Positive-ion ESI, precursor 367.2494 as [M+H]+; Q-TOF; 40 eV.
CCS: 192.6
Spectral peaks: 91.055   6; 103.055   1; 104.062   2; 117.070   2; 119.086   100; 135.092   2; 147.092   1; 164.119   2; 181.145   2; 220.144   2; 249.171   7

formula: C22H30N4O
smiles: Cc1ccc(CN2CC(CNC(=O)C3CC3)C(c3cncn3C)C2)c(C)c1
